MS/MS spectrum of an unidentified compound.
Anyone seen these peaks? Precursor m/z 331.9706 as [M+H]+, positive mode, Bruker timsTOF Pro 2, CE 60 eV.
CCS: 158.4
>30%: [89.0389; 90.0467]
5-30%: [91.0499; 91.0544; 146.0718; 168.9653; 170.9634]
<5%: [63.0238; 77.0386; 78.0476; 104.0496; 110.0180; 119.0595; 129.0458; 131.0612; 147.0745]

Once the [M+H]+ adduct is accounted for, M = 331.9706 - 1.0073 = 330.9633 Da.
Allowing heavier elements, C10H10BrN3O3S fits at +2.1 ppm (RDBE 7).
Breaking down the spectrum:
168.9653 C7H6Br+, loss of C3H5N3O3S
110.0180 C6H6S+, loss of C4H5BrN3O3
91.0544 C7H7+, loss of C3H4BrN3O3S
90.0467 C7H6+, loss of C3H5BrN3O3S
89.0389 C7H5+, loss of C3H6BrN3O3S
Cleavage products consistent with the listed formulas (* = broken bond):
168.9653 *c1ccc(C)c(Br)c1
91.0544 *c1ccc(C)c(*)c1
90.0467 *c1ccc(C)c(*)c1
89.0389 *c1ccc(C)c(*)c1
Answer: C10H10BrN3O3S, Cc1nc(NS(=O)(=O)c2ccc(C)c(Br)c2)no1
